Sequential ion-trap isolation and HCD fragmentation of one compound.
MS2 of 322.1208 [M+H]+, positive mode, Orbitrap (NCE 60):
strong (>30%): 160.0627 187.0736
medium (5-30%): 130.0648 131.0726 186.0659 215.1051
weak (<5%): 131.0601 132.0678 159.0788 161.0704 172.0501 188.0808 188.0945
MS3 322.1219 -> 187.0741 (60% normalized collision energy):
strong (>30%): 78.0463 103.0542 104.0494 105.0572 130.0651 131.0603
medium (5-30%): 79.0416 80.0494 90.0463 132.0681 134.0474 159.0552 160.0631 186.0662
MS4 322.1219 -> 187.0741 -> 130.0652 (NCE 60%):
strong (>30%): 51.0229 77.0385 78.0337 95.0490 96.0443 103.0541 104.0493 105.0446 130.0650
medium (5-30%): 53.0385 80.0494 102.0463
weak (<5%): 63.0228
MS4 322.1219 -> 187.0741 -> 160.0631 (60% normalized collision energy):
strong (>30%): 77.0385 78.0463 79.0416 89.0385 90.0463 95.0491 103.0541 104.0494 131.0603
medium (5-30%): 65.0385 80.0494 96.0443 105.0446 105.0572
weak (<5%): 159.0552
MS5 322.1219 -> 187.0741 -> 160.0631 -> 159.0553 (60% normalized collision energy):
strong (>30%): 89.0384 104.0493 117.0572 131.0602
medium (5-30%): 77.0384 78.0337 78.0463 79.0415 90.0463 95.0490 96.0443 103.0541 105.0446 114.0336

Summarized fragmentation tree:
C15H20N3O3S+ -(C5H11O2S)-> C10H9N3O+ -(CHN)-> C9H8N2O+ -(H)-> C9H7N2O+
Formula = C15H19N3O3S
Smiles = CCCS(=O)(=O)Nc1cccc(-c2ccc(OCC)nn2)c1
Name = N-[3-(6-ethoxypyridazin-3-yl)phenyl]propane-1-sulfonamide
